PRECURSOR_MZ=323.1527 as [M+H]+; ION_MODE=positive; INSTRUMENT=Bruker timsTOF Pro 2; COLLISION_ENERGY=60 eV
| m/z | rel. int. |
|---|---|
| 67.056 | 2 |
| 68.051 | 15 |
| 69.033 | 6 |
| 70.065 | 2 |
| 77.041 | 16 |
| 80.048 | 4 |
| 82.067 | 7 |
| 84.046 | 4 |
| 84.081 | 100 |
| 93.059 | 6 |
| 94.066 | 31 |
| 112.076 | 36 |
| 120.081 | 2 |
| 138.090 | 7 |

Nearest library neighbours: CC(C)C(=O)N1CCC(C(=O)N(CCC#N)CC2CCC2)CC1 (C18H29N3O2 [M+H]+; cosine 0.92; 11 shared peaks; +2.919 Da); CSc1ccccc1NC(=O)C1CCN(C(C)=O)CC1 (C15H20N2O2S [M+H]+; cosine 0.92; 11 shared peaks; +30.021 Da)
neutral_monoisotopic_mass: 322.1448
Formulas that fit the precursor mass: C14H24ClFN2O3 (-1.6 ppm), C17H23ClN2O2 (+1.9 ppm), C9H21F3N4O5 (-3.0 ppm), C10H22N6O4S (+9.6 ppm); 38 CHNOPSFCl formulas within 10 ppm
Molecular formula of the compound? C17H23ClN2O2
What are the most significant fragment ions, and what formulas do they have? 112.076 C6H10NO+, 94.066 C6H8N+, 84.081 C5H10N+, 77.041 C6H5+, 68.051 C4H6N+
Unsaturation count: 7
Connectivity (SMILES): c1cccc(OC2CCN(C(=O)C3CCNCC3)CC2)c1Cl
